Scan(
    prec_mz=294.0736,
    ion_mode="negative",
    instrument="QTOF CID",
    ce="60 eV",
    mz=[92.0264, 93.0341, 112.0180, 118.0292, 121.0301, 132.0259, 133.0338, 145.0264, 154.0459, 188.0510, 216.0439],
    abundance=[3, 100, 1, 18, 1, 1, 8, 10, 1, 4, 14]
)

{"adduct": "[M-H]-", "neutral_mass": "295.0820", "candidate_formulas": "C11H19FNO3PS (+0.5 ppm), C15H12F3NO2 (-3.9 ppm), C14H18NO2PS (+4.4 ppm), C10H10FN7O3 (-6.9 ppm), C10H15F6NS (-7.0 ppm); 45 CHNOPSFCl formulas within 10 ppm", "formula": "C15H12F3NO2", "precursor_ion": "C15H11F3NO2-", "rdbe": "9", "smiles": "O=C(NCc1ccc(C(F)(F)F)cc1)c1ccccc1O"}
